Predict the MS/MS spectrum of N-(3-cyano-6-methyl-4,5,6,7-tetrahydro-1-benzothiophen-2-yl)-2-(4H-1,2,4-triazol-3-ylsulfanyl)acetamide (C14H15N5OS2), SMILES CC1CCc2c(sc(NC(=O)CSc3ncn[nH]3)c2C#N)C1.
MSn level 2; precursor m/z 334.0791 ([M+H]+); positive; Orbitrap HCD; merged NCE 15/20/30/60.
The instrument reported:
55.0288 [61] 70.0396 [85] 102.0117 [82] 114.0117 [1000] 132.0222 [116] 135.0912 [20] 137.0164 [20] 142.0067 [727] 163.0321 [42] 191.0636 [31] 193.0792 [139] 205.0795 [52] 233.0742 [115] 317.0523 [914] 334.0785 [574]
